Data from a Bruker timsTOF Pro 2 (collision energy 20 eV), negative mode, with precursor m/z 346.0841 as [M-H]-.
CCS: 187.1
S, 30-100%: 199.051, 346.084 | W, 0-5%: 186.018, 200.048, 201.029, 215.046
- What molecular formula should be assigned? C19H13N3O4
- Structure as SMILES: CN1C(=O)c2ccc(NC(=O)c3cc(-c4ccccc4)no3)cc2C1=O
